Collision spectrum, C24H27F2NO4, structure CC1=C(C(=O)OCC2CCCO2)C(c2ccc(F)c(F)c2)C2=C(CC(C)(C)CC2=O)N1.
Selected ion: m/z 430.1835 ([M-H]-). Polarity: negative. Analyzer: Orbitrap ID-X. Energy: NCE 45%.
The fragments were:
strong (>30%): 113.0202 316.1543
medium (5-30%): 430.1828 313.0910 328.1142 188.1071
weak (<5%): 231.0887 214.0865
